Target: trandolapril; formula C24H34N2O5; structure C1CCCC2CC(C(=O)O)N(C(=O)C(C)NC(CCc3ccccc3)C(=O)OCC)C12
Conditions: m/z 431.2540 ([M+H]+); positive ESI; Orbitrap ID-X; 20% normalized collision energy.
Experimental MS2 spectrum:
<p m="170.1175" h="0.12"/>, <p m="234.1485" h="1.00"/>, <p m="357.2164" h="0.03"/>, <p m="431.2534" h="0.12"/>
